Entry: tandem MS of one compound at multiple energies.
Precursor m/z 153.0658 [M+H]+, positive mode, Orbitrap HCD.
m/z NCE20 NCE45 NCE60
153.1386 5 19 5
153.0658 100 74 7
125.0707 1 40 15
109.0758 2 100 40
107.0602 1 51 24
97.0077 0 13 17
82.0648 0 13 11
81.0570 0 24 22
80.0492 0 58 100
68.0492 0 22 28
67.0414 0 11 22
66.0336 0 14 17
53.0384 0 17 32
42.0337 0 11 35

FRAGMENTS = 125.0707 C6H9N2O+; 109.0758 C6H9N2+; 107.0602 C6H7N2+
FORMULA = C7H8N2O2
SMILES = Cc1cc(C(=O)O)c(C)nn1
